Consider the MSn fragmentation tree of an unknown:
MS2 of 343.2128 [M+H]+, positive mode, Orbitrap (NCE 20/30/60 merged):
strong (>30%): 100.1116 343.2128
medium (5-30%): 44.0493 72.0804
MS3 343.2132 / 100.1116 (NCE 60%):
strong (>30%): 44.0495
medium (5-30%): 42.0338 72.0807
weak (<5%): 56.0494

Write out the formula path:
C19H27N4O2+, minus C13H13N3O2 gives C6H14N+
Best-fit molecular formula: C19H26N4O2. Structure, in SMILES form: CCOC(=O)c1c(C)nc2n(CCN(CC)CC)c3ccccc3n12.
